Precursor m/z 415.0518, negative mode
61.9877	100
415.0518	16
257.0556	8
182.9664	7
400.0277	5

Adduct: [M-H]-
Neutral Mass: 416.0598
Candidate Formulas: C20H17ClN2O4S (-1.6 ppm), C17H20O8S2 (-2.1 ppm), C20H14ClF5O2 (-2.8 ppm), C17H16F3N2O3PS (+4.7 ppm); 143 CHNOPSFCl formulas within 5 ppm
Formula: C20H17ClN2O4S
Fragments: 400.0277 C19H13ClN2O4S-; 257.0556 C13H9N2O4-; 182.9664 C8H4ClOS-
Instrument: Orbitrap ID-X
Collision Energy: NCE 20
